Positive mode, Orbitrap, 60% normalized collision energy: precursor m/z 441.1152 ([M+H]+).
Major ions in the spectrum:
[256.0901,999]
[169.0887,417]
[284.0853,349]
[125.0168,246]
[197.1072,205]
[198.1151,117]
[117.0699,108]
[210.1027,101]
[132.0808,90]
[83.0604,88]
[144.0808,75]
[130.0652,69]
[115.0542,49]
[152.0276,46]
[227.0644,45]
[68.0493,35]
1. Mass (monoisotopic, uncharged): 440.1074
2. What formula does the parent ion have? C22H22ClN4O2S+
3. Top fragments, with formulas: 284.0853 C15H14N3OS+; 256.0901 C14H14N3S+; 210.1027 C13H12N3+; 132.0808 C9H10N+; 130.0652 C9H8N+; 125.0168 C5H5N2S+; 117.0699 C9H9+; 115.0542 C9H7+
4. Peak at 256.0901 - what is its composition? C14H14N3S+
5. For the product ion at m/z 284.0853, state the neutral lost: C7H8ClNO
6. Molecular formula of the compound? C22H21ClN4O2S
7. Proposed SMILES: COc1ccc(Cl)cc1NC(=O)CSc1nccc(N2CCc3ccccc3C2)n1
